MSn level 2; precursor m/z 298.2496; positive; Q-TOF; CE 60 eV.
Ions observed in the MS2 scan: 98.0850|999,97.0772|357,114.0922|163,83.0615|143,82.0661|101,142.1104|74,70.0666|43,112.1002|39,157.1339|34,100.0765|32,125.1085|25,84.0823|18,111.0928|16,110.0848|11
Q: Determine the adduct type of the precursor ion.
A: [M+H]+
Q: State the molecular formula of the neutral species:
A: C16H31N3O2
Q: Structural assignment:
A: COCCN1CCN(CCC(=O)NC2CCCCC2)CC1
